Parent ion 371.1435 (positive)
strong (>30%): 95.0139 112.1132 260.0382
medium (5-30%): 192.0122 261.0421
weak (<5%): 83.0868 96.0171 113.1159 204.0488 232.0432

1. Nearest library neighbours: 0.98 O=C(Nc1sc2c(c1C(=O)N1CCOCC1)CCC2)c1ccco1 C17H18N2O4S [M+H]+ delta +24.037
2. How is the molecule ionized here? [M+H]+
3. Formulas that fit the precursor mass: C15H17F3N6O2 (-0.8 ppm), C20H22N2O3S (+3.0 ppm), C14H24ClF5O3 (+7.6 ppm), C12H21F3N6O2S (-9.9 ppm); 102 CHNOPSFCl formulas within 10 ppm
4. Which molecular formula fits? C20H22N2O3S
5. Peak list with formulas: 260.0382 C13H10NO3S+, 112.1132 C7H14N+, 95.0139 C5H3O2+
6. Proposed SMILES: CC1=CC(C)CN(C(=O)c2c(NC(=O)c3ccco3)sc3c2CCC3)C1
7. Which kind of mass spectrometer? Bruker timsTOF Pro 2
8. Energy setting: stepped 20/40/60 eV
9. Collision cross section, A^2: 188.7
